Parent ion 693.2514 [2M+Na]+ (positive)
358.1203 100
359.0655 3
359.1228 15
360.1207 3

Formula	C16H21N3O3S
Instrument	Bruker timsTOF Pro 2
Collision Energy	40 eV
Ccs	257.8
